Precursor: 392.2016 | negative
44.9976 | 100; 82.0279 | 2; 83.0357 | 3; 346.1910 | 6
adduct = [M+HCOO]-
candidate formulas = C19H29N3OS (+0.8 ppm), C11H25N9O4 (+1.3 ppm), C17H31FNO3P (+2.4 ppm), C16H27F6N (-4.0 ppm), C14H29F4N3S (+4.5 ppm); 14 CHNOPSFCl formulas within 5 ppm
formula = C19H29N3OS
smiles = C1(SCC(=O)NCC2CCN(c3ccnc(C)c3)CC2)CCCC1
instrument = Orbitrap ID-X
collision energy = stepped or merged NCE 15/20/60
